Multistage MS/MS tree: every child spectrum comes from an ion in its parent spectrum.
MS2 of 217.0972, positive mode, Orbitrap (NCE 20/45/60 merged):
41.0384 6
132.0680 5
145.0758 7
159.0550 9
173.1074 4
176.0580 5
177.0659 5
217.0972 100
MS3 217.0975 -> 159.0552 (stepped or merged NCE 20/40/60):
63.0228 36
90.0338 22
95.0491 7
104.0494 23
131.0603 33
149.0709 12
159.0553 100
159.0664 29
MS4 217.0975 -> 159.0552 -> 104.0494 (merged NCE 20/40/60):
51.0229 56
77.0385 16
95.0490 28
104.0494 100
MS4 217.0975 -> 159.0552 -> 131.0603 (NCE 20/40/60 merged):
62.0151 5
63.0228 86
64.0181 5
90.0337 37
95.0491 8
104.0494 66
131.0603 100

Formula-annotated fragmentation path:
C12H13N2O2+ -(C3H6O)-> C9H7N2O+ -(C2HNO)-> C7H6N+
C12H13N2O2+ -(C3H6O)-> C9H7N2O+ -(CO)-> C8H7N2+
Q: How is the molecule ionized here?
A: [M+H]+
Q: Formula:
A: C12H12N2O2
Q: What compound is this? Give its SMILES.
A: Cc1nc2cc(C(=O)O)ccc2n1C1CC1
